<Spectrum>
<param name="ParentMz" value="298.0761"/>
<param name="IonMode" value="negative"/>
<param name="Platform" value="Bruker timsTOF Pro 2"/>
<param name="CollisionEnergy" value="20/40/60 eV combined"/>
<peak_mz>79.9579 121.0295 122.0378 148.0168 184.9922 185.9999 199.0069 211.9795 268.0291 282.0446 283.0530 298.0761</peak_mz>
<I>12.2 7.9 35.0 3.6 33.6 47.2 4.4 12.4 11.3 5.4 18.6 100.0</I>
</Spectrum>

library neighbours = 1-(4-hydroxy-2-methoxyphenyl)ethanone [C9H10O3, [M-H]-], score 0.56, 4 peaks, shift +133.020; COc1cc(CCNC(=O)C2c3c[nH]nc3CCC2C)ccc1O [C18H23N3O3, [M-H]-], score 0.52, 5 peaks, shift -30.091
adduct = [M-H]-
formula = C13H17NO5S
neutral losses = CH3 (a methyl radical) to 283.0530
smiles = C=CC(C)NS(=O)(=O)c1ccc(OC)c(CC(=O)O)c1
